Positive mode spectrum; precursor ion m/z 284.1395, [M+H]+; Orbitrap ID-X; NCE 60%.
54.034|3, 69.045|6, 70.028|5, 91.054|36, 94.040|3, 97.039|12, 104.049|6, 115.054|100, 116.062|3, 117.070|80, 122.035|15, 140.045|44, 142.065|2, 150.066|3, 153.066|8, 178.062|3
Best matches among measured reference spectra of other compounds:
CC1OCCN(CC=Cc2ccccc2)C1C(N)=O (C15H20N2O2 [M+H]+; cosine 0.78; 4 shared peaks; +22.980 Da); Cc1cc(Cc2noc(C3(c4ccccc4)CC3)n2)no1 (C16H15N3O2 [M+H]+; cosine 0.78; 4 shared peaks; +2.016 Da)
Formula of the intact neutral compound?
C16H17N3O2
double_bond_equivalents:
10
Canonical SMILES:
CCOC(=O)c1cnc(NC2(c3ccccc3)CC2)nc1
